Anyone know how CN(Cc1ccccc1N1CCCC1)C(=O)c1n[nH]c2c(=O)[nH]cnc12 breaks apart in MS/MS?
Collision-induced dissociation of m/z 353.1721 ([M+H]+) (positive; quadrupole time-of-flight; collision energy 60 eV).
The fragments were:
91.0546 55 C7H7+
117.0576 17 C8H7N+
118.0655 65 C8H8N+
130.0654 9 C9H8N+
144.0810 6 C10H10N+
158.0968 20 C11H12N+
160.1125 100 C11H14N+
163.0252 11 C6H3N4O2+
CCS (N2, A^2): 182.5
